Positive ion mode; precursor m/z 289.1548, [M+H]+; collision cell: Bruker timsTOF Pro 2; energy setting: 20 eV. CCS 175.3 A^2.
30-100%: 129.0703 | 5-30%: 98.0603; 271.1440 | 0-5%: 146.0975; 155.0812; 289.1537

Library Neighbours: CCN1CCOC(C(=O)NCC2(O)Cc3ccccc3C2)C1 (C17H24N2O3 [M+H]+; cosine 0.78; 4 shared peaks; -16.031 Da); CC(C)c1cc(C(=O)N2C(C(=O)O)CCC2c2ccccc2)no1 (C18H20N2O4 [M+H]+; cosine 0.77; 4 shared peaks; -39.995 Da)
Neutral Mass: 288.1474
Formula: C16H20N2O3
Fragments: 271.1440 C16H19N2O2+, 129.0703 C10H9+, 98.0603 C5H8NO+
Smiles: CN1C(=O)CCC1C(=O)NCC1(O)Cc2ccccc2C1
